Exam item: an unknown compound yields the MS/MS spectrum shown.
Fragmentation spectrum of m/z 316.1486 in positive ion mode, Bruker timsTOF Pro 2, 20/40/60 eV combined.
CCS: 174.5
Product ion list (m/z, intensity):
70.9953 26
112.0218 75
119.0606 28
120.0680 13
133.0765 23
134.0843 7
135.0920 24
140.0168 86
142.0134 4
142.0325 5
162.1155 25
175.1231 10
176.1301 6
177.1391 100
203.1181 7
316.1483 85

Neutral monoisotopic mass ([M+H]+): 316.1486 - 1.0073 = 315.1413 Da
Elemental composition C17H21N3OS (+2.5 ppm, RDBE 9), picked from 35 formulas within 10 ppm.
Taking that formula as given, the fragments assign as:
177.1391 C11H17N2+, loss of C6H5NOS
175.1231 C11H15N2+, loss of C6H7NOS
162.1155 C10H14N2+, loss of C7H8NOS
140.0168 C6H6NOS+, loss of C11H16N2
135.0920 C8H11N2+, loss of C9H11NOS
133.0765 C8H9N2+, loss of C9H13NOS
120.0680 C7H8N2+, loss of C10H14NOS
119.0606 C7H7N2+, loss of C10H15NOS
112.0218 C5H6NS+, loss of C12H16N2O
Fragmentation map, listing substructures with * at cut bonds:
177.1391 *N1CC(C)CN(C)c2ccccc21
175.1231 *N1CC(C)CN(C)c2ccccc21
140.0168 *C(=O)Cc1csc(C)n1
112.0218 *Cc1csc(C)n1
Structure: Cc1nc(CC(=O)N2CC(C)CN(C)c3ccccc32)cs1 (C17H21N3OS).
